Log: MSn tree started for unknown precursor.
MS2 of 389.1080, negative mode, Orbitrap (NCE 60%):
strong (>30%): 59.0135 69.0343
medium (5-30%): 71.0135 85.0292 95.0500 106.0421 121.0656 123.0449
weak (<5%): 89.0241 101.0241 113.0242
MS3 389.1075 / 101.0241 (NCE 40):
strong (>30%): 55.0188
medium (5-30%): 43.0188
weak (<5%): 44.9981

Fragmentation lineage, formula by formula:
C16H21O11-, minus C12H16O8 gives C4H5O3-
1. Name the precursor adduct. [M-H]-
2. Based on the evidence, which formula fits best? C16H22O11
3. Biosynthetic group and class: Terpenoids; Monoterpenoids
4. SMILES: C=CC1C(OC2OC(CO)C(O)C(O)C2O)OC=C(C(=O)O)C1CC(=O)O
5. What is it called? Secologanoside
